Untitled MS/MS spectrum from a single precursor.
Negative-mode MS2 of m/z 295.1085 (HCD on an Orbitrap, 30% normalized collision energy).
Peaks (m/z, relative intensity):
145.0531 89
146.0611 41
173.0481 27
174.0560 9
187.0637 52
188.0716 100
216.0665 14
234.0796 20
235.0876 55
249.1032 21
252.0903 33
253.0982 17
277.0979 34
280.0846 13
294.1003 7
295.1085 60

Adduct [M-H]- -> M = 295.1085 + 1.0073 = 296.1158 Da
19 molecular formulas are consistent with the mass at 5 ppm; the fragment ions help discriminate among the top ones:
C17H16N2O3 -1.1 ppm, 100%
C8H18FN6O3P -1.4 ppm, 100%
C9H18ClFN6O2 -2.0 ppm, 89%
C11H17N6O2P +2.4 ppm, 87%
Tied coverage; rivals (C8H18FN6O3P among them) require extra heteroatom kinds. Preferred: C17H16N2O3, -1.1 ppm, RDBE 11.
Interpretation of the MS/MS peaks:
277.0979 C17H13N2O2-, loss of water (H2O)
252.0903 C15H12N2O2-, loss of C2H3O
235.0876 C15H11N2O-, loss of C2H4O2
188.0716 C11H10NO2-, loss of C6H5NO
187.0637 C11H9NO2-, loss of C6H6NO
146.0611 C9H8NO-, loss of C8H7NO2
145.0531 C9H7NO-, loss of C8H8NO2
Class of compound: Phenols / 1-hydroxy-4-unsubstituted benzenoids
Hit: OXFBD04, C17H16N2O3, Cc1noc(C)c1-c1cc(O)cc(C(O)c2cccnc2)c1
